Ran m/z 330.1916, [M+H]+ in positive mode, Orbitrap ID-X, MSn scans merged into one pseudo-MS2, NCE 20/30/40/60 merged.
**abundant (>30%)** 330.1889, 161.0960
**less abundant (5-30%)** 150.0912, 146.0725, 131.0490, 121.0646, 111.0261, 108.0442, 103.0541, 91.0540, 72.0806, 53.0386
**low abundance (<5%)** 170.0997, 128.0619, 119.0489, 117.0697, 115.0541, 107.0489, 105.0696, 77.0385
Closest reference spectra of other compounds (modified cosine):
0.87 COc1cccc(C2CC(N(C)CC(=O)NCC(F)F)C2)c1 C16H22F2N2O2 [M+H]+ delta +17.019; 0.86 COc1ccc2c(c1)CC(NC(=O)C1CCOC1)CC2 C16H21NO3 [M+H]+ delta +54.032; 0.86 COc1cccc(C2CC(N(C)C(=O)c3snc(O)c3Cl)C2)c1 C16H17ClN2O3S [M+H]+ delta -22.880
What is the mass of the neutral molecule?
329.1852
Candidate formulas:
C17H31NOS2 (-1.2 ppm), C12H23F4N5O (+1.4 ppm), C14H29F2NO3S (+2.1 ppm), C17H23N5O2 (-2.6 ppm); 14 CHNOPSFCl formulas within 5 ppm
Proposed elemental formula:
C17H23N5O2
Key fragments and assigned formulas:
150.0912 C9H12NO+; 108.0442 C6H6NO+; 107.0489 C7H7O+; 77.0385 C6H5+; 72.0806 C4H10N+; 53.0386 C4H5+
Record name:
3-cyclopropyl-1-[1-(5-ethylpyrimidin-2-yl)piperidin-4-yl]imidazolidine-2,4-dione
Output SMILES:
CCc1cnc(N2CCC(N3CC(=O)N(C4CC4)C3=O)CC2)nc1
